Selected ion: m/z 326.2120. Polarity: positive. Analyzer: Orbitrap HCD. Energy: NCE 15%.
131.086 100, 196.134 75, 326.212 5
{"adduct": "[M+H]+", "neutral_mass": "325.2042", "candidate_formulas": "C15H33Cl2N3 (-1.3 ppm), C21H27NO2 (+1.7 ppm), C18H28FNO3 (-1.8 ppm); 11 CHNOPSFCl formulas within 5 ppm", "formula": "C21H27NO2", "rdbe": "9", "groups": "alcohol, secondary amine, benzene ring", "smiles": "CCc1ccccc1OCC(O)CNC1CCCc2ccccc21"}
